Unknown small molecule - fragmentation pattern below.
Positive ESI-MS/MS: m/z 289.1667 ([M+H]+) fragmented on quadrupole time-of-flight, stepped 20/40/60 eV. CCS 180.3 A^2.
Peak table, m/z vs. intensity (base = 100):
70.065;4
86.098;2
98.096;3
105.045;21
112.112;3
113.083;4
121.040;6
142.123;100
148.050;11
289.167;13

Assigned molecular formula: C15H20N4O2. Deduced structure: CCC1CN(C(C)c2nc(-c3ccncc3)no2)CCO1. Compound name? 2-ethyl-4-{1-[3-(pyridin-4-yl)-1,2,4-oxadiazol-5-yl]ethyl}morpholine.
